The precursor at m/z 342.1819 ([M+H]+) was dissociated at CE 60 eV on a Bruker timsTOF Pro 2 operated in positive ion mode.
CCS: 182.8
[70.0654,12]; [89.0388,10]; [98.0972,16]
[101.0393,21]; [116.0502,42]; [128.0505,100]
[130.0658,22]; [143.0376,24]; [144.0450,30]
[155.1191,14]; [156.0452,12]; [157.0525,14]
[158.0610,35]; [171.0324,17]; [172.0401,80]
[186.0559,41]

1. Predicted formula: C19H23N3O3
2. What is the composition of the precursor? C19H24N3O3+
3. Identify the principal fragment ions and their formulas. 186.0559 C11H8NO2+; 172.0401 C10H6NO2+; 158.0610 C10H8NO+; 144.0450 C9H6NO+; 143.0376 C9H5NO+; 130.0658 C9H8N+; 128.0505 C9H6N+; 116.0502 C8H6N+
4. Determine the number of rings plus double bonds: 10
5. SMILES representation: COc1c(C(=O)N(C)C2CCCCN(C)C2=O)cnc2ccccc12
